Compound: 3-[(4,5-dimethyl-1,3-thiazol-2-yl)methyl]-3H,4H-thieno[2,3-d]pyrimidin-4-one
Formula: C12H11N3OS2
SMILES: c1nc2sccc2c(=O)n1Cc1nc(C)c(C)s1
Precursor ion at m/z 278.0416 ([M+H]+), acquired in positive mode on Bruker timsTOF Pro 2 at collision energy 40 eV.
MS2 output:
126.037 (Intensität 100.0) [C6H8NS+] 86.018 (Intensität 28.9) 85.011 (Intensität 6.9) 70.995 (Intensität 6.2) 128.034 (Intensität 5.1) 99.026 (Intensität 2.4)
